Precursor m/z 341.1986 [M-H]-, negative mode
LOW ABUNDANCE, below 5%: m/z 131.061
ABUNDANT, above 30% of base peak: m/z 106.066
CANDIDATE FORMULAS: C11H28ClFN8O (0.0 ppm), C19H26N4O2 (+0.9 ppm), C13H32Cl2N6 (-2.0 ppm); 33 CHNOPSFCl formulas within 10 ppm
FORMULA: C19H26N4O2
SMILES: Cc1nn(C)c(C)c1C1OCCC1CNC(=O)c1cc[nH]c1C1CC1
INSTRUMENT: Bruker timsTOF Pro 2
COLLISION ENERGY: 60 eV
CCS: 182.0
